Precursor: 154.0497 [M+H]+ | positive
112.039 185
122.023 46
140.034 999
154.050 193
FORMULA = C7H7NO3
NEUTRAL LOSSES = CH4O (methanol) to 122.023
RDBE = 5
SMILES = COC(=O)c1ccc(O)cn1
INSTRUMENT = Orbitrap ID-X
COLLISION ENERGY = 15% (normalized)
